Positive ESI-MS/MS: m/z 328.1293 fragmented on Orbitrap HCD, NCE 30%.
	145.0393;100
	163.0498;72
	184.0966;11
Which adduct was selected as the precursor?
[M+H]+
Exact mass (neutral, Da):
327.1219
Deduce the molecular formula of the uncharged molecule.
C17H17N3O4
Annotated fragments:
184.0966 C9H14NO3+, 145.0393 C8H5N2O+
Structure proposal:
c1(OC)cc(NC(=O)c2n[nH]c3ccccc23)cc(OC)c1OC
So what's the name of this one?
N-(3,4,5-trimethoxyphenyl)-1H-indazole-3-carboxamide
